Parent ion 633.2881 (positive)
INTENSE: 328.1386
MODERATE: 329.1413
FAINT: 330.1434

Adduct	[2M+Na]+
Formula	C14H19N5O3
Precursor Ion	C28H38N10NaO6+
Fragments	328.1386 C14H19N5NaO3+
Rdbe	8
Instrument	Bruker timsTOF Pro 2
Collision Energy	20/40/60 eV combined
Ccs	245.7
